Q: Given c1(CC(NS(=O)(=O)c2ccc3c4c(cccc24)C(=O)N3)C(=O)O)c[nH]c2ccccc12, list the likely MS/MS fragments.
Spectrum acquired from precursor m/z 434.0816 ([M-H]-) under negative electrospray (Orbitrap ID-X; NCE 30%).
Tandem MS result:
232.006 100
168.044 39
247.016 11
184.039 6
157.076 5
64.970 3
142.065 2
186.055 2
